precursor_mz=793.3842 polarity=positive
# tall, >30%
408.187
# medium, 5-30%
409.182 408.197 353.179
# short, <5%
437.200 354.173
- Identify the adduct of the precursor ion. [2M+Na]+
- What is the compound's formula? C19H26F3N3O2
- Parent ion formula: C38H52F6N6NaO4+
- Which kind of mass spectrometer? Bruker timsTOF Pro 2
- Collision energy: stepped 20/40/60 eV
- CCS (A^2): 273.2
